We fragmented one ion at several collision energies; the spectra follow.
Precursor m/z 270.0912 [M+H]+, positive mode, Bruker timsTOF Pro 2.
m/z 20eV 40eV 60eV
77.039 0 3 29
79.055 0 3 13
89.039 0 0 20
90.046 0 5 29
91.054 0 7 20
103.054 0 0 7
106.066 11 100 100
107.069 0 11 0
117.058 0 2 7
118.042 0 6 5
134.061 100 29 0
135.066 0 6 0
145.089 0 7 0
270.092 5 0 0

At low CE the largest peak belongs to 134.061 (C8H8NO+); by high CE, 106.066 (C7H8N+) is largest.
Q: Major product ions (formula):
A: 134.061 C8H8NO+, 106.066 C7H8N+, 91.054 C7H7+, 90.046 C7H6+, 89.039 C7H5+, 79.055 C6H7+, 77.039 C6H5+
Q: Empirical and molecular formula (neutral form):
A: C11H15N3O3S
Q: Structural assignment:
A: NC(=O)c1ccc(CN(C2CC2)S(N)(=O)=O)cc1
